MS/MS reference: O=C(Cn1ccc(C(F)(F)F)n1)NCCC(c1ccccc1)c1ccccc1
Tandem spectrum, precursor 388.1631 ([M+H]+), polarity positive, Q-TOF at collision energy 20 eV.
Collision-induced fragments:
[117.070,100%] (C9H9+)
[388.164,77%] (C21H21F3N3O+)
[206.054,18%] (C7H7F3N3O+)
[195.117,4%] (C15H15+)
[167.086,4%] (C13H11+)
[190.059,3%] (C7H7F3N3+)
[91.054,3%] (C7H7+)
[310.116,3%] (C15H15F3N3O+)
